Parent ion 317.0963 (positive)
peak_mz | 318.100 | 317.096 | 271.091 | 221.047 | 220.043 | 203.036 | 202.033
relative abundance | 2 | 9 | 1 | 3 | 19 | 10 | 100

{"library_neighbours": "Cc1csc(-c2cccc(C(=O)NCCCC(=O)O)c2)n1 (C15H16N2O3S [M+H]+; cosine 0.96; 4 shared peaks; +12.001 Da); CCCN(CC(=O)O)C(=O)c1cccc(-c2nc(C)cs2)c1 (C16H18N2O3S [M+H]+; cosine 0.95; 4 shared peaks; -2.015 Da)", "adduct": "[M+H]+", "neutral_mass": "316.0882", "formula": "C16H16N2O3S", "smiles": "Cc1ccccc1-c1nc(C(=O)N(CC(=O)O)C2CC2)cs1", "instrument": "Bruker timsTOF Pro 2", "collision_energy": "20 eV", "ccs": "173.0"}
